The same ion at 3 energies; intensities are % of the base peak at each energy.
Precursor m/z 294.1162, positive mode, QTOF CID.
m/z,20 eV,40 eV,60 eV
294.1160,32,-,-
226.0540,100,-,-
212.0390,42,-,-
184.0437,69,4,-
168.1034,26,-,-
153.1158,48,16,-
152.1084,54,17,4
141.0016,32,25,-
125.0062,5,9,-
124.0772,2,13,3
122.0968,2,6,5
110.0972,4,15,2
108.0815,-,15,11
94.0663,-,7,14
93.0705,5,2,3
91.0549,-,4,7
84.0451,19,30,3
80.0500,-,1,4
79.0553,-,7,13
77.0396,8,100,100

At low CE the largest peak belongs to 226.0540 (C10H12NO3S+); by high CE, 77.0396 (C6H5+) is largest.
Question: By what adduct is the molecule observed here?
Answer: [M+H-H2O]+
Question: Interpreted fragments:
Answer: 226.0540 C10H12NO3S+; 212.0390 C9H10NO3S+; 184.0437 C8H10NO2S+; 168.1034 C9H14NO2+; 153.1158 C9H15NO+; 152.1084 C9H14NO+; 141.0016 C6H5O2S+; 124.0772 C7H10NO+
Question: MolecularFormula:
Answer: C15H21NO4S
Question: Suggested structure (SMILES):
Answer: c1ccccc1S(=O)(=O)N1CCOCC1C1CCCC1O
